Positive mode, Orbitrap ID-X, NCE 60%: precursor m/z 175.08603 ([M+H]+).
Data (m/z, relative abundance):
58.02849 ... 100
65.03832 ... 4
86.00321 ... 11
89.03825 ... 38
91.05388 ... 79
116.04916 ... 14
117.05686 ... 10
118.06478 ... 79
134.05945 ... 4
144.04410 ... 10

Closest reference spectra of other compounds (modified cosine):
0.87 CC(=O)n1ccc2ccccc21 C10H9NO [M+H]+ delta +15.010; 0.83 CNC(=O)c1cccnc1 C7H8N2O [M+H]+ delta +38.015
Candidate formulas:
C10H10N2O (-3.2 ppm), C5H10F4N2 (+4.3 ppm)
What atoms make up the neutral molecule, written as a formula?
C10H10N2O
Fragment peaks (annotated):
144.04410 C9H6NO+, 118.06478 C8H8N+, 117.05686 C8H7N+, 116.04916 C8H6N+, 58.02849 C2H4NO+
What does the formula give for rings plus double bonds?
7
Assign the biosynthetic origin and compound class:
Alkaloids > Tryptophan alkaloids > Simple indole alkaloids
Identify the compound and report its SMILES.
CNC(=O)c1cc2ccccc2[nH]1
Known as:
N-methyl-1H-indole-2-carboxamide
Where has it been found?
Neosartorya pseudofischeri, Aspergillus fischeri
